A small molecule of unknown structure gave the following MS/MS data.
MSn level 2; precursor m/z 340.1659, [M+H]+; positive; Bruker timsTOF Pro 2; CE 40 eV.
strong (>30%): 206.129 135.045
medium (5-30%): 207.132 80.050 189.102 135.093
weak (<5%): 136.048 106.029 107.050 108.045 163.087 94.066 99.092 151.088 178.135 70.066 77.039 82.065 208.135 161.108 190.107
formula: C19H21N3O3
groups: amide, phenol, benzene ring, pyridine, piperidine
smiles: Cc1ccc(C(=O)NC2CCN(C(=O)c3ccncc3)CC2)c(O)c1
